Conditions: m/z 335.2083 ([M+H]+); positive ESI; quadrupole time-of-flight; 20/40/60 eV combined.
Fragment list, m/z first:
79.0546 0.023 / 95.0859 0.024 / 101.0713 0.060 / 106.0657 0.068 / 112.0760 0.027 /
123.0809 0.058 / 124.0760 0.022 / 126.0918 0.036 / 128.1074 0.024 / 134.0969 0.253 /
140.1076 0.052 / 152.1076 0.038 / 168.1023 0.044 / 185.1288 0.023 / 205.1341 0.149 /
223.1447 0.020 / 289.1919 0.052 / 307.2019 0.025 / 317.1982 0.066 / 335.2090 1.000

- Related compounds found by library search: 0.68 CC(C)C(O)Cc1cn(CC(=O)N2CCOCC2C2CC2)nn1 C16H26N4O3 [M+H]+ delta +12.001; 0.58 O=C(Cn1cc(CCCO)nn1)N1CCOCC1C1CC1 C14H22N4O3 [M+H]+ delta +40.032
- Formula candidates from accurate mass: C17H26N4O3 (+1.6 ppm), C12H26F4N4O2 (+5.5 ppm), C14H30N4O3S (-8.5 ppm), C12H24F2N8O (-9.2 ppm), C13H22N10O (+9.6 ppm); 21 CHNOPSFCl formulas within 10 ppm
- What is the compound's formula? C17H26N4O3
- Fragment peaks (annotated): 317.1982 C17H25N4O2+, 168.1023 C9H14NO2+, 152.1076 C9H14NO+, 140.1076 C8H14NO+, 134.0969 C9H12N+, 126.0918 C7H12NO+, 123.0809 C8H11O+, 106.0657 C7H8N+
- What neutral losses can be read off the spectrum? H2O (water) to 317.1982
- Top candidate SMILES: O=C(Cn1cc(C2CCCCC2O)nn1)N1CCOCC1C1CC1
- Compound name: 1-(3-cyclopropylmorpholin-4-yl)-2-[4-(2-hydroxycyclohexyl)-1H-1,2,3-triazol-1-yl]ethan-1-one
